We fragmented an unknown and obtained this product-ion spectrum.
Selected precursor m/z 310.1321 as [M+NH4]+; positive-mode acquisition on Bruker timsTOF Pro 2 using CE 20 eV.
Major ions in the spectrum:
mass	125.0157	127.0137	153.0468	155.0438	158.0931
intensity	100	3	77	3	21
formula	C15H17ClN2O2
smiles	CN1C(=O)CCCC1C(=O)N1CCc2cc(Cl)ccc21
